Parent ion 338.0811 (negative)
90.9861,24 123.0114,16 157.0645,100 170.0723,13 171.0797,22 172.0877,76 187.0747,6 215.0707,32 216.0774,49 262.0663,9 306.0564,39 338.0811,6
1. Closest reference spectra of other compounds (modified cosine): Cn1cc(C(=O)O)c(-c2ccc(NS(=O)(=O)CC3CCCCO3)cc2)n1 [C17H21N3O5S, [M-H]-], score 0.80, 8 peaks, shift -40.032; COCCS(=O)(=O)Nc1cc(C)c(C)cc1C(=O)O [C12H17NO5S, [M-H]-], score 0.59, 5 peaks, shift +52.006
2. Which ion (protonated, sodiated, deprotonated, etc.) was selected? [M-H]-
3. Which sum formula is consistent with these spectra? C14H17N3O5S
4. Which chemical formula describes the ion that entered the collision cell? C14H16N3O5S-
5. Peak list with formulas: 306.0564 C13H12N3O4S-, 216.0774 C11H10N3O2-, 172.0877 C10H10N3-, 123.0114 C3H7O3S-, 90.9861 C2H3O2S-
6. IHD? 8
7. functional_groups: carboxylic acid; methoxy; aniline nitrogen; sulfonamide; benzene ring; pyrazole
8. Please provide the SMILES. COCCS(=O)(=O)Nc1ccc(-c2nn(C)cc2C(=O)O)cc1
9. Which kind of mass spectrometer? Bruker timsTOF Pro 2
10. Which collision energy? 40 eV
11. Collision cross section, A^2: 183.4
